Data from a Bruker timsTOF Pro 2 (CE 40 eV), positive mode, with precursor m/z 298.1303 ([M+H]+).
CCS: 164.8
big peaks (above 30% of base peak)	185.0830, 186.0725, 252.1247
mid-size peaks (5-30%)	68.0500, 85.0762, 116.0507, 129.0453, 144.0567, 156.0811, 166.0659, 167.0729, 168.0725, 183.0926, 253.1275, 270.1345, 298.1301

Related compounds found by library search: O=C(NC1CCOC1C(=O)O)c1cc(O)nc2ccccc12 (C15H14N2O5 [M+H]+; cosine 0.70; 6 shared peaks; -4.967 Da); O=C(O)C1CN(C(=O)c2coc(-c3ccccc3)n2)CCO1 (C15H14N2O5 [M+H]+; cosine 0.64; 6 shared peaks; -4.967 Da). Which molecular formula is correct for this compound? C15H15N5O2. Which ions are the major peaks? 270.1345 C14H16N5O+, 252.1247 C14H14N5+, 185.0830 C10H9N4+, 68.0500 C4H6N+. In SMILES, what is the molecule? C1(C(=O)O)CCCN1c1nn2c(C)nnc2c2ccccc12.
